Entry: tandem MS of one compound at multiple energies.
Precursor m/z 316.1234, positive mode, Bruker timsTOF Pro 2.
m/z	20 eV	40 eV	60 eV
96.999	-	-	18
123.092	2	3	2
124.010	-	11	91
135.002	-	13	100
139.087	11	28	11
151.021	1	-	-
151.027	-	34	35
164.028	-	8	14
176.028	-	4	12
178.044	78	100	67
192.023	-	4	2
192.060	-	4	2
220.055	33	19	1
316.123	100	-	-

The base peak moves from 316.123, C15H18N5OS+, at the lowest energy to 135.002, C6H3N2S+, at the highest.
{"adduct": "[M+H]+", "formula": "C15H17N5OS", "smiles": "Cc1n[nH]c(C)c1C1COCCN1c1ncnc2sccc12", "name": "3-(3,5-dimethyl-1H-pyrazol-4-yl)-4-{thieno[2,3-d]pyrimidin-4-yl}morpholine"}
